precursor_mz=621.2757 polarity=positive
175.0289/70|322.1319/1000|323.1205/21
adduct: [2M+Na]+
formula: C17H18FN3O
instrument: Bruker timsTOF Pro 2
collision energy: 60 eV
ccs: 245.2
